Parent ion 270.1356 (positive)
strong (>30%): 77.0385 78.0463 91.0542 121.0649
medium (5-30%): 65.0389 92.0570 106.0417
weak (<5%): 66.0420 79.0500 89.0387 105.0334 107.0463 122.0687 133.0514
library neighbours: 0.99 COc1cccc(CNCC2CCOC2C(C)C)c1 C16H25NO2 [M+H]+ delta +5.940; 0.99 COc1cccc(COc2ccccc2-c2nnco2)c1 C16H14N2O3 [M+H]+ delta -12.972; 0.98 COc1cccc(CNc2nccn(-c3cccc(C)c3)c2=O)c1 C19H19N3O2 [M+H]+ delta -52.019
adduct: [M+H]+
neutral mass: 269.1277
formula: C14H15N5O
rdbe: 10
smiles: COc1cccc(CNc2ncnc3c2cnn3C)c1
instrument: Bruker timsTOF Pro 2
collision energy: 60 eV
ccs: 161.0
